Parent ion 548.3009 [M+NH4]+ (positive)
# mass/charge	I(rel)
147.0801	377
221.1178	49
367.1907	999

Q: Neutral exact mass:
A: 530.2668
Q: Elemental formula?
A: C33H38O6
Q: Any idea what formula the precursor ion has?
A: C33H42NO6+
Q: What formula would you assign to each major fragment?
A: 367.1907 C23H27O4+, 221.1178 C13H17O3+, 147.0801 C10H11O+
Q: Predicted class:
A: Lipids and lipid-like molecules > Glycerolipids > Triradylcglycerols
Q: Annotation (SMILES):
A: O=C(CCCc1ccccc1)OCC(COC(=O)CCCc1ccccc1)OC(=O)CCCc1ccccc1
Q: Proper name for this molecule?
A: Glycerol phenylbutyrate
Q: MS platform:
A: Orbitrap ID-X
Q: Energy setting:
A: 15% (normalized)
